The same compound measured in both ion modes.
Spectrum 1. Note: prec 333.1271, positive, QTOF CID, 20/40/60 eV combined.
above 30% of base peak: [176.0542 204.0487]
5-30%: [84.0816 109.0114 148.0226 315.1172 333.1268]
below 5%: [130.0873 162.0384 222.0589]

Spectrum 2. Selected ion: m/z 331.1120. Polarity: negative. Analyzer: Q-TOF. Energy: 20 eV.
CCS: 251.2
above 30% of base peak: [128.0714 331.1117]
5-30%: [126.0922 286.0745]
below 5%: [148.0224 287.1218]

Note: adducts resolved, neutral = 332.1198 from 333.1271 as [M+H]+, 332.1193 from 331.1120 as [M-H]-.
Which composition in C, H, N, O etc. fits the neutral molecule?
C17H20N2O3S
Dominant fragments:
from the [M+H]+ precursor, 315.1172 C17H19N2O2S+, 204.0487 C11H10NOS+, 176.0542 C10H10NS+, 148.0226 C8H6NS+, 84.0816 C5H10N+
Translate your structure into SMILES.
O=C(O)C1CCCCN1C(=O)CCCc1nc2ccccc2s1
